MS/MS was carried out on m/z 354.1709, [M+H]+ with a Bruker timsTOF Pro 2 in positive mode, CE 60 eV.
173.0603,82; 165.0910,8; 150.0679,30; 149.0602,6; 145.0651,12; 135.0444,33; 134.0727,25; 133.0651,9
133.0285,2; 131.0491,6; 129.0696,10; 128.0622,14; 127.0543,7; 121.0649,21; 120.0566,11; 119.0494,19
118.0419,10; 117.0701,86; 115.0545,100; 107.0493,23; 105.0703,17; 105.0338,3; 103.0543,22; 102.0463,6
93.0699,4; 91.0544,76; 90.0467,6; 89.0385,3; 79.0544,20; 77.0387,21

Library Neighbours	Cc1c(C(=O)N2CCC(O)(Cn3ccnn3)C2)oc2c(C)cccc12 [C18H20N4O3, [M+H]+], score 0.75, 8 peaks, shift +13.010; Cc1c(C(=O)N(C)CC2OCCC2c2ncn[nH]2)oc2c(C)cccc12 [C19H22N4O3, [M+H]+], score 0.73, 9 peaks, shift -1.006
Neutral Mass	353.1627
Formula	C21H23NO4
Fragments	173.0603 C11H9O2+, 117.0701 C9H9+, 115.0545 C9H7+
Smiles	c1cc(OC)c(OC)cc1CCNC(=O)c1oc2ccc(C)cc2c1C
